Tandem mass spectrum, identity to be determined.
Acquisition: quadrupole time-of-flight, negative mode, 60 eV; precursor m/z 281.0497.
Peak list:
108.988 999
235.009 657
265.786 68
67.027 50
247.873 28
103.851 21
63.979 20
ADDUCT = [M-H]-
FORMULA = C13H12ClFN2O2
SMILES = C(NC(=O)c1ccc(Cl)c(F)c1)c1c(C)noc1C
